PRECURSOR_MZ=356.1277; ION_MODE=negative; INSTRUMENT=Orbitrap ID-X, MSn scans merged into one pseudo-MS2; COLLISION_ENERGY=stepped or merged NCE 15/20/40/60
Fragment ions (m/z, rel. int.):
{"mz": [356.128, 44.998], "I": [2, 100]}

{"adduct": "[M+HCOO]-", "neutral_mass": "311.1304", "formula": "C14H21N3O3S", "smiles": "O(C)C(=O)N1CCC(CNC(=O)NCc2cccs2)CC1"}
